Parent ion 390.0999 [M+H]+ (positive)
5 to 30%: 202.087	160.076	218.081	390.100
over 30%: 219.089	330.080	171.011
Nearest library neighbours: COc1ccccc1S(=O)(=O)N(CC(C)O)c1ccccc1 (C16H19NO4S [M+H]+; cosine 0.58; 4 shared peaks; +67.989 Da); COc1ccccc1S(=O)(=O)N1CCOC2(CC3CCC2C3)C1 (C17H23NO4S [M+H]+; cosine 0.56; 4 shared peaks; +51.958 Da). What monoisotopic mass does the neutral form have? 389.0933. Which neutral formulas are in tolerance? C19H20Cl2F3N (+0.3 ppm), C13H17F5N3O3P (-0.4 ppm), C19H19NO6S (-1.8 ppm), C13H24ClNO8S (+3.9 ppm); 75 CHNOPSFCl formulas within 5 ppm. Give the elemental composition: C19H19NO6S. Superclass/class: Organoheterocyclic compounds > Indoles and derivatives > Indolyl carboxylic acids and derivatives. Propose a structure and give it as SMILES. COc1ccc(S(=O)(=O)n2cc(CCC(=O)O)c3cc(OC)ccc32)cc1. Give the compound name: Indeglitazar. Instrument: Orbitrap ID-X. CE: 15% (normalized).
